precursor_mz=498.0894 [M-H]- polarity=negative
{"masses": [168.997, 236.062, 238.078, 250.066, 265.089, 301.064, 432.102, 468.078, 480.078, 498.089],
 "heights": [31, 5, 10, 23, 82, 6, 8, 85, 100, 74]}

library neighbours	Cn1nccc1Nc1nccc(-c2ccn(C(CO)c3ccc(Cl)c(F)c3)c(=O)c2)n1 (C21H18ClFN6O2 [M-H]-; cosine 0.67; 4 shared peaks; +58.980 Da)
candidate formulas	C19H28Cl2F5NS2 (+1.3 ppm), C20H25Cl2F2NO7 (-1.9 ppm), C24H20Cl2FN5O2 (-2.3 ppm), C14H30NO12PS2 (+4.0 ppm), C19H15F5N7O2P (+4.4 ppm); 233 CHNOPSFCl formulas within 5 ppm
formula	C24H20Cl2FN5O2
neutral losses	H2O (water) to 480.078, CH2O (formaldehyde) to 468.078
class	Carboxylic acid derivatives
name	VX-11e
smiles	Cc1cnc(Nc2ccc(F)cc2Cl)nc1-c1c[nH]c(C(=O)NC(CO)c2cccc(Cl)c2)c1
instrument	Orbitrap ID-X
collision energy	merged NCE 20/30/60
